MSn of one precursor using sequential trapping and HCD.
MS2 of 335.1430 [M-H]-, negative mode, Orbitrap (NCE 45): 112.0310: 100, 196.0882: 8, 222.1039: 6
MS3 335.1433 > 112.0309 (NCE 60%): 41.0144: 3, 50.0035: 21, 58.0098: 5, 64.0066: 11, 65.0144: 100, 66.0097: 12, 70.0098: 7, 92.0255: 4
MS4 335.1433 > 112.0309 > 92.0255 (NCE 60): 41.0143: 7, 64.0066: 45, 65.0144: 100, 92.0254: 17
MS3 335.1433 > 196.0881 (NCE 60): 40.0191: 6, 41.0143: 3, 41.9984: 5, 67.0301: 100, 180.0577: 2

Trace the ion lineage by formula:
C15H17F2N6O- -(C11H14FN3O)-> C4H3FN3- -(FH)-> C4H2N3-
Formula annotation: C15H18F2N6O
Which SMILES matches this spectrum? CC(C)c1nc(N2CCN(c3ncncc3F)CC2)[nH]c(=O)c1F
